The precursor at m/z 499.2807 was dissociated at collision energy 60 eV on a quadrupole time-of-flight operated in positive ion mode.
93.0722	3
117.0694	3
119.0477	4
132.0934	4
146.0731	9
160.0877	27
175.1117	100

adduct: [2M+H]+
neutral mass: 249.1365
formula: C14H19NO3
fragments: 175.1117 C12H15O+, 160.0877 C11H12O+, 146.0731 C10H10O+, 132.0934 C10H12+, 119.0477 C8H7O+
smiles: COc1ccc2c(c1)CCCC2CNC(=O)CO
